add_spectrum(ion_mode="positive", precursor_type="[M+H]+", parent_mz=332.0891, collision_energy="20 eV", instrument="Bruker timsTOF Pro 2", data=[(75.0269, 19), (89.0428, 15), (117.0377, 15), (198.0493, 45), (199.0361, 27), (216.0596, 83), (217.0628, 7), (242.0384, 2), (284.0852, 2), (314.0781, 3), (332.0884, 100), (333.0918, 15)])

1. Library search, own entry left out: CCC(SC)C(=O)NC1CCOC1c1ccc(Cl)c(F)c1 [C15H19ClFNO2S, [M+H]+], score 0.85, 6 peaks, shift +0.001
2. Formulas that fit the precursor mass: C15H19ClFNO2S (+2.8 ppm), C12H18Cl2F3N3 (-3.5 ppm), C20H13NO4 (-8.0 ppm), C10H13F4N3O5 (+8.1 ppm), C11H15FN5O4P (-8.3 ppm); 69 CHNOPSFCl formulas within 10 ppm
3. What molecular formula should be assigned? C15H19ClFNO2S
4. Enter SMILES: CSC(C)CC(=O)NC1CCOC1c1ccc(Cl)c(F)c1
